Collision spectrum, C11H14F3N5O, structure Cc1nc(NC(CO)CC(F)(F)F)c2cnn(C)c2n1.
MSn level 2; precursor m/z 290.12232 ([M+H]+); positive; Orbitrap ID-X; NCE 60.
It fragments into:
abundant [>30%]: [147.06654 [C7H7N4+]; 164.09325 [C7H10N5+]]
less abundant [5-30%]: [79.05391; 104.04911; 123.06645; 139.03505; 174.05228; 188.09334 [C9H10N5+]]
